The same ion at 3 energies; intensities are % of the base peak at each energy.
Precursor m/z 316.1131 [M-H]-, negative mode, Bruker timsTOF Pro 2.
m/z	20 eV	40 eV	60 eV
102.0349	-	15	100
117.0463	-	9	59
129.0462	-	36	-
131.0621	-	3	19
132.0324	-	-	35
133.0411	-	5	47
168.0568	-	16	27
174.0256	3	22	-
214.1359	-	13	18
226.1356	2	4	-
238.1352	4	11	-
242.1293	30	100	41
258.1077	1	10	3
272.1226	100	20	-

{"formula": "C16H19N3O2S", "smiles": "CC1CCN(c2nc3ccccc3nc2SCC(=O)O)CC1"}
